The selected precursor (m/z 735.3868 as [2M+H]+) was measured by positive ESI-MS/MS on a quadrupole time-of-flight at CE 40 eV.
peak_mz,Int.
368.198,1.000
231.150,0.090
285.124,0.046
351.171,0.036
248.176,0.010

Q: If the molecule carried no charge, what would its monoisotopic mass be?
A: 367.1896
Q: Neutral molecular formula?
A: C21H25N3O3
Q: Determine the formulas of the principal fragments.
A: 368.198 C21H26N3O3+; 351.171 C21H23N2O3+; 285.124 C16H17N2O3+; 231.150 C14H19N2O+
Q: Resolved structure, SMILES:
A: CNC1CCN(C(=O)c2cccc(COc3ccccc3C(N)=O)c2)CC1
